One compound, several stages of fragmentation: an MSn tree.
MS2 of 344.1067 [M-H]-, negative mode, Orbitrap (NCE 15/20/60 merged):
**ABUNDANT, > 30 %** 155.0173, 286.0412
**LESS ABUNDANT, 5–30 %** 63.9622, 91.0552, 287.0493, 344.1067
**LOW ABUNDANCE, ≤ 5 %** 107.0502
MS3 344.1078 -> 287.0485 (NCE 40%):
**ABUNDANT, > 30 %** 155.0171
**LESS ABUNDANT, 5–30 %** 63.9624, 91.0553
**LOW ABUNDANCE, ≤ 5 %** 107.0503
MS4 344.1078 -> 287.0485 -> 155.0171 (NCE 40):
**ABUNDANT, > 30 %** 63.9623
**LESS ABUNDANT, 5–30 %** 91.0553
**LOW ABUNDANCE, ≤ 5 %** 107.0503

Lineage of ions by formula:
C17H18N3O3S- -(C3H7N)-> C14H11N2O3S- -(C7H4N2O)-> C7H7O2S-
1. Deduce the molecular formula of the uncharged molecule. C17H19N3O3S
2. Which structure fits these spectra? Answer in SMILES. Cc1ccc(S(=O)(=O)Nc2ccc3onc(CN(C)C)c3c2)cc1
